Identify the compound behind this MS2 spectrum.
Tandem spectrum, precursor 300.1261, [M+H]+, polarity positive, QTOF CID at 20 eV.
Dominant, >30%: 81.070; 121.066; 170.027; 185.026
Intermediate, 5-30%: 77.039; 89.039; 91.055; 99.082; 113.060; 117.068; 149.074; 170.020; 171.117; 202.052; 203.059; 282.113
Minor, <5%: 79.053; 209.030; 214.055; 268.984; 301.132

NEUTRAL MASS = 299.1191
PRECURSOR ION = C14H22NO4S+
FRAGMENTS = 185.026 C8H9O3S+, 170.027 C7H8NO2S+, 121.066 C8H9O+, 99.082 C6H11O+, 91.055 C7H7+, 89.039 C7H5+, 81.070 C6H9+, 77.039 C6H5+
DIAGNOSTIC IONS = 91.055 = benzyl/tropylium, 77.039 = phenyl
FORMULA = C14H21NO4S
RDBE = 5
GROUPS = alcohol, methoxy, sulfonamide, benzene ring
SMILES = COCc1cccc(S(=O)(=O)NC2CCC(CO)C2)c1
